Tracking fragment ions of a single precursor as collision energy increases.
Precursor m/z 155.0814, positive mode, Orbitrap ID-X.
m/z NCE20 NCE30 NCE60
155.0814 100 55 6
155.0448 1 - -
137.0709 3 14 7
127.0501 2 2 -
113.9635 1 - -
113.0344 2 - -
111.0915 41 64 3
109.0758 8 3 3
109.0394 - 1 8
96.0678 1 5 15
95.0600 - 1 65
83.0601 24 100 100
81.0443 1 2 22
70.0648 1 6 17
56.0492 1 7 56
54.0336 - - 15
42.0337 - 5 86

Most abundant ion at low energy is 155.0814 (C7H11N2O2+); at high energy it is 83.0601 (C4H7N2+).
Question: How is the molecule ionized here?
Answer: [M+H]+
Question: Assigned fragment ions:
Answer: 137.0709 C7H9N2O+, 111.0915 C6H11N2+, 96.0678 C5H8N2+, 95.0600 C5H7N2+, 83.0601 C4H7N2+, 81.0443 C4H5N2+
Question: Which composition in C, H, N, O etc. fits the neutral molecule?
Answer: C7H10N2O2
Question: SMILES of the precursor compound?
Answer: O=C(O)c1cnn(C)c1CC
